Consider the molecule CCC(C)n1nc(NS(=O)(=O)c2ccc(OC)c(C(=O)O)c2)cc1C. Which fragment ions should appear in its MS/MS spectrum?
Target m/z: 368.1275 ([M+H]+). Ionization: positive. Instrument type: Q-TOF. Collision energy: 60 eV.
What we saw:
96.0562/40, 97.0636/51, 134.0370/100, 136.0160/23, 151.0397/16, 187.0743/13, 199.0067/20
